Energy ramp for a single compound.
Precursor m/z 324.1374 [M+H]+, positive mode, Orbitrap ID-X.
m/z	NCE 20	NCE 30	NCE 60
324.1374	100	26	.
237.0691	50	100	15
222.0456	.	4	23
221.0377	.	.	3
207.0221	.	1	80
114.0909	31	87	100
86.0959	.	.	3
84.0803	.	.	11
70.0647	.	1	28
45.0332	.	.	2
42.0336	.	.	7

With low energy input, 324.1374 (C15H22N3O3S+) is the prominent product ion; with high energy input, 114.0909 (C6H12NO+) is.
Interpreted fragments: 237.0691 C11H13N2O2S+, 222.0456 C10H10N2O2S+, 207.0221 C9H7N2O2S+, 114.0909 C6H12NO+, 84.0803 C5H10N+, 70.0647 C4H8N+
What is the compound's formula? C15H21N3O3S
Deduced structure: COc1ccc(OC)c2sc(NCCN3CCOCC3)nc12
